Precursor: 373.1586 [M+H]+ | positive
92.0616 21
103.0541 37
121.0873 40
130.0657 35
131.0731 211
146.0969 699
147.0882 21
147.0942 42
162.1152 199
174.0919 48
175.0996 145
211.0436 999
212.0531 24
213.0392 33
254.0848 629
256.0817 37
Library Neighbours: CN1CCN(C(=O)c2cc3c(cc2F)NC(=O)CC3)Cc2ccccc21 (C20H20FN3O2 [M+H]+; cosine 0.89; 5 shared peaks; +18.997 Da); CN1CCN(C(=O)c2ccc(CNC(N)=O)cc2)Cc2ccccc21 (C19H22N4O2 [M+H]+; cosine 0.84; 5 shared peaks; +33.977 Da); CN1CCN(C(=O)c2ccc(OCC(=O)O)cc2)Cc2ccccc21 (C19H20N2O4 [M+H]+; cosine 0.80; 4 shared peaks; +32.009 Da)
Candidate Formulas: C20H24N2O3S (+1.5 ppm), C17H28ClF3OS (+3.2 ppm), C12H20F4N6O3 (-5.3 ppm); 95 CHNOPSFCl formulas within 10 ppm
Formula: C20H24N2O3S
Groups: amide; sulfone; aniline nitrogen; benzene ring
Name: 4-(4-ethyl-3-methanesulfonylbenzoyl)-1-methyl-2,3,4,5-tetrahydro-1H-1,4-benzodiazepine
Smiles: c1(S(C)(=O)=O)cc(C(=O)N2CCN(C)c3ccccc3C2)ccc1CC
Instrument: Bruker timsTOF Pro 2
Collision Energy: 40 eV
Ccs: 187.1
